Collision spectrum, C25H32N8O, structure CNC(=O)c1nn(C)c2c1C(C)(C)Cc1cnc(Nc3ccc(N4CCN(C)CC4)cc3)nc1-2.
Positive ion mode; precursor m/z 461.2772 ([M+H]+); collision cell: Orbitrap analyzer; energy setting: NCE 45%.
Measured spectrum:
58.065/325; 70.065/999; 176.131/380; 345.184/156; 387.219/581
402.243/868; 430.238/155; 461.280/283
